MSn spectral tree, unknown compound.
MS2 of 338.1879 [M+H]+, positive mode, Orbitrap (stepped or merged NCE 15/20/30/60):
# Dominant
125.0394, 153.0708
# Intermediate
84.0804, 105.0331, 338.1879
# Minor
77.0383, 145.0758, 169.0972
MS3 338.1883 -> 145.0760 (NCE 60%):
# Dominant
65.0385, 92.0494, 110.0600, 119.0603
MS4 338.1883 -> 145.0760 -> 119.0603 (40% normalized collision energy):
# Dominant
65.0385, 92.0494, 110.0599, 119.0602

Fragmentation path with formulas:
C17H25FN3O3+ -(C8H16FNO3)-> C9H9N2+ -(C2H2)-> C7H7N2+
Question: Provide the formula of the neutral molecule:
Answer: C17H24FN3O3
Question: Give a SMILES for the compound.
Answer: CCOc1ccc(CNC(=O)N2CCCC(C(=O)NC)C2)cc1F
